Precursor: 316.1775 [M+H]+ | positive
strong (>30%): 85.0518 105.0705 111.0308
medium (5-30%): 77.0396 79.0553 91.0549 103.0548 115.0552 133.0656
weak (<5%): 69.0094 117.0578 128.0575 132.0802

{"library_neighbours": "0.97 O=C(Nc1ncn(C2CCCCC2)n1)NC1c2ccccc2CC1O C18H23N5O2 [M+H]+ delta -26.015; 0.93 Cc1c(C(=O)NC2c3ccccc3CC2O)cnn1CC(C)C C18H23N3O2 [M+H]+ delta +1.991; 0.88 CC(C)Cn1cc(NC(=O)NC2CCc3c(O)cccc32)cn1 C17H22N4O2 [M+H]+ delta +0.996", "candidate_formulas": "C16H21N5O2 (+2.2 ppm), C15H26ClN3O2 (-3.6 ppm), C13H25ClF3N3 (+4.2 ppm), C11H21F4N5O (+6.3 ppm), C11H27FN3O4P (-6.7 ppm); 24 CHNOPSFCl formulas within 10 ppm", "formula": "C16H21N5O2", "fragments": "111.0308 C3H3N4O+, 105.0705 C8H9+, 85.0518 C2H5N4+", "diagnostic_ions": "91.0549 = benzyl/tropylium, 77.0396 = phenyl", "rdbe": "9", "smiles": "c1ccc2c(c1)CC(O)C2NC(=O)Nc1ncn(C(C)(C)C)n1", "instrument": "Bruker timsTOF Pro 2", "collision_energy": "60 eV", "ccs": "180.3"}
